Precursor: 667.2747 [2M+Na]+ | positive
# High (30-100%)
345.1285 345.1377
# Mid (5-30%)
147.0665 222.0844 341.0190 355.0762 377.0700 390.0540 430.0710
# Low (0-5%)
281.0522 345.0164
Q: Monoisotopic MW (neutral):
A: 322.1430
Q: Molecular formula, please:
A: C18H18N4O2
Q: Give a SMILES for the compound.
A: CC(NC(=O)CCc1nc2ccccc2c(=O)[nH]1)c1ccccn1
Q: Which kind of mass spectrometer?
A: Bruker timsTOF Pro 2
Q: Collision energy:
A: 40 eV
Q: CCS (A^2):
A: 245.5
